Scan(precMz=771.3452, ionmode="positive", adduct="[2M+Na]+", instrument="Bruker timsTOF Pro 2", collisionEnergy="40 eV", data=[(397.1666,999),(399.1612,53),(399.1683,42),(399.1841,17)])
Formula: C19H26N4O2S
Fragments: 397.1666 C19H26N4NaO2S+
